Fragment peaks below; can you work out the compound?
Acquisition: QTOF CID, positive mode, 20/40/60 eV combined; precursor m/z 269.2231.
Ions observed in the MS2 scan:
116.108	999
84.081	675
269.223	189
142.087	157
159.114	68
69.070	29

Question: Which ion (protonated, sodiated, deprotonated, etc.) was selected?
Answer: [M+H]+
Question: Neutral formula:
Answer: C15H28N2O2
Question: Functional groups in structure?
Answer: methoxy; urea; piperidine; long alkyl chain
Question: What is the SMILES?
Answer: COC1CCN(C(=O)NC2CCCCCCC2)CC1
